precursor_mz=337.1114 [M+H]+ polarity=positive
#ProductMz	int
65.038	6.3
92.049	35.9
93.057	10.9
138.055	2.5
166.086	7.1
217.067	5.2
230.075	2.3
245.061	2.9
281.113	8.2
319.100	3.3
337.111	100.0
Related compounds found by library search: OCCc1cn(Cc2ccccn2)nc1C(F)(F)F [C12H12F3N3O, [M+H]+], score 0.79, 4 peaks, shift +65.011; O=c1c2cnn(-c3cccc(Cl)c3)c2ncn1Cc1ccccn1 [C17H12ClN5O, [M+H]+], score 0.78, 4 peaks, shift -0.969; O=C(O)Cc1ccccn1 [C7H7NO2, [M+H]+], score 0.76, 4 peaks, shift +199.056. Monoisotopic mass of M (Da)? 336.1045. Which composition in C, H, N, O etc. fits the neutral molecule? C18H16N4OS. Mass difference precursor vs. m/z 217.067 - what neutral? C7H6NO. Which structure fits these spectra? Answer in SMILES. c1c(C)nc2sc3c(=O)n(Cc4cccnc4)c(C)nc3c2c1C. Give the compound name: 2,7,9-trimethyl-3-(3-pyridinylmethyl)pyrido[3',2':4,5]thieno[3,2-d]pyrimidin-4(3H)-one. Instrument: Orbitrap ID-X. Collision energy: NCE 20/45/60 merged.
